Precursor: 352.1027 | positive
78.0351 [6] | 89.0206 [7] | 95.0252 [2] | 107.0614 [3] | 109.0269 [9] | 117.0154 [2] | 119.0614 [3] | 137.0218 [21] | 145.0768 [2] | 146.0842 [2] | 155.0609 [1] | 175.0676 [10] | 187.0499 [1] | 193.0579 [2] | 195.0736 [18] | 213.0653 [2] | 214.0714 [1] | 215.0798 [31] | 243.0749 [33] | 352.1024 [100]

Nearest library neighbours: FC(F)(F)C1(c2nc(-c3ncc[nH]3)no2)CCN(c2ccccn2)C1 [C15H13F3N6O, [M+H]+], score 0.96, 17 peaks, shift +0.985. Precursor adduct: [M+H]+. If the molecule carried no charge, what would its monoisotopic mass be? 351.0943. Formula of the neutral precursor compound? C15H12F3N5O2. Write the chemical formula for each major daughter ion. 215.0798 C10H10F3N2+, 109.0269 C4H4F3+, 89.0206 C4H3F2+. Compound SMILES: FC(F)(F)C1(c2nc(-c3cocn3)no2)CCN(c2ccccn2)C1. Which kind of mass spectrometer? Bruker timsTOF Pro 2. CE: 20/40/60 eV combined. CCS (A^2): 167.6.
